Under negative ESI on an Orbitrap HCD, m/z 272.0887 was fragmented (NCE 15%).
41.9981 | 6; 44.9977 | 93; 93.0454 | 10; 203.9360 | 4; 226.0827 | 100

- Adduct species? [M+HCOO]-
- Formulas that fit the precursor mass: C7H15F2N3OS (+0.5 ppm), C9H13N3O4 (-0.5 ppm), C9H19ClFNS (-2.6 ppm)
- Formula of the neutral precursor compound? C9H13N3O4
- What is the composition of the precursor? C10H14N3O6-
- Which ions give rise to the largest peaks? 226.0827 C9H12N3O4-; 93.0454 C5H5N2-; 41.9981 CNO-
- Which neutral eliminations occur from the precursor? CH2O2 (formic acid from the adduct) to 226.0827
- Name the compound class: Pyrimidine 2-deoxyribonucleosides
- Write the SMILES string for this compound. c1(=O)nc(N)ccn1C1CC(O)C(CO)O1
